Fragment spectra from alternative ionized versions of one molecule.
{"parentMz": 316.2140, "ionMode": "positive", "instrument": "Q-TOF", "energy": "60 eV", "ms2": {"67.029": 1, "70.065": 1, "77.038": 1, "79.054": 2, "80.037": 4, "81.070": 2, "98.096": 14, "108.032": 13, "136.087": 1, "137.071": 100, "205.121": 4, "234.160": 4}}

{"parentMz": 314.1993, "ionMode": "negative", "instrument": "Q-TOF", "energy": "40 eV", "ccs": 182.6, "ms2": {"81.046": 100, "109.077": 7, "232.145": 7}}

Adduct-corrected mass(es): 315.2067 from 316.2140 as [M+H]+, 315.2066 from 314.1993 as [M-H]-.
Formula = C17H25N5O
Fragments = from the [M-H]- precursor, 232.145 C13H18N3O-, 109.077 C6H9N2-, 81.046 C4H5N2-
Smiles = CCCc1cc(C(=O)N2CCCCC2Cn2cc(C)cn2)[nH]n1
Name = 2-[(4-methyl-1H-pyrazol-1-yl)methyl]-1-(3-propyl-1H-pyrazole-5-carbonyl)piperidine
